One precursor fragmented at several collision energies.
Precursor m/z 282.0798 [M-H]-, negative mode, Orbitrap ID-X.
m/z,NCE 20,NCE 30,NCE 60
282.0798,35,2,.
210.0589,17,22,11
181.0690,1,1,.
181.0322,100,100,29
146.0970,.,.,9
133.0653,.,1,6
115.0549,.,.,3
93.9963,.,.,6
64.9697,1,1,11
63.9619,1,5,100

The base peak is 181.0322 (C9H9O2S-) when the collision energy is low and 63.9619 (O2S-) when it is high.
1. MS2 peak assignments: 210.0589 C10H12NO2S-, 181.0322 C9H9O2S-, 64.9697 HO2S-, 63.9619 O2S-
2. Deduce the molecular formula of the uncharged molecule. C13H17NO4S
3. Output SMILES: C(=O)(O)C(C)N(C)S(=O)(=O)c1ccc2c(c1)CCC2
